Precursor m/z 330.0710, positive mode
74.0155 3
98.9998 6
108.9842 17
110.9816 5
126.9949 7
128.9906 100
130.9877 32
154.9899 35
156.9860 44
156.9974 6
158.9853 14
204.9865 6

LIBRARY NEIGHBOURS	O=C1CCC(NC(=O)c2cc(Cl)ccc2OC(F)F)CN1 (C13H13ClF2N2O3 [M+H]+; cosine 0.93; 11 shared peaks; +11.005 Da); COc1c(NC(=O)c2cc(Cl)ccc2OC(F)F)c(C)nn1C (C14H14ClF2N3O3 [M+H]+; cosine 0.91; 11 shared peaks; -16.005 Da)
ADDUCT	[M+H-NH3]+
FORMULA	C15H17ClF2N2O3
PRECURSOR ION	C15H15ClF2NO3+
GROUPS	amide, benzene ring, aryl chloride
NAME	N-(1-carbamoylcyclopentyl)-5-chloro-2-(difluoromethoxy)-N-methylbenzamide
SMILES	CN(C(=O)c1cc(Cl)ccc1OC(F)F)C1(C(N)=O)CCCC1
INSTRUMENT	Bruker timsTOF Pro 2
COLLISION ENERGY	60 eV
CCS	166.3
